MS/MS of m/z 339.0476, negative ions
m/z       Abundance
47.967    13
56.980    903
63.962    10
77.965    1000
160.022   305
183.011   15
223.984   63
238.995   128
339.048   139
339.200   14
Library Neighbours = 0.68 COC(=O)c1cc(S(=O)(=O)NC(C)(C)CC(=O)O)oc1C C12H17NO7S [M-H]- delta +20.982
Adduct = [M-H]-
Candidate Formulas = C14H16N2O4S2 (-0.8 ppm), C10H20F3O3PS2 (+1.5 ppm), C9H8F4N6O4 (+1.6 ppm), C9H11F3N6O3S (-4.9 ppm); 59 CHNOPSFCl formulas within 5 ppm
Formula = C14H16N2O4S2
Precursor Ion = C14H15N2O4S2-
Fragments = 238.995 C9H7N2O2S2-, 223.984 C9H6NO2S2-, 160.022 C9H6NS-, 77.965 NO2S-
Smiles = CC(C)C(NS(=O)(=O)c1cnc(-c2ccccc2)s1)C(=O)O
Instrument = Orbitrap ID-X, MSn scans merged into one pseudo-MS2
Collision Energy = NCE 20/30/40/60 merged
